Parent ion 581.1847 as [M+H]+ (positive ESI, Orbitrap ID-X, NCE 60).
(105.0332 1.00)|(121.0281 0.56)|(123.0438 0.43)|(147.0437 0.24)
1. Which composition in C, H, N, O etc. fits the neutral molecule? C27H32O14
2. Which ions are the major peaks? 147.0437 C9H7O2+; 123.0438 C7H7O2+; 121.0281 C7H5O2+; 105.0332 C7H5O+
3. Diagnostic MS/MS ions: 105.0332 = benzoyl
4. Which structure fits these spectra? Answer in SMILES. C(OC(=O)C1(O)C(O)CCC(O)C1O)c1cc(O)ccc1OC1OC(COC(=O)c2ccccc2)C(O)C(O)C1O
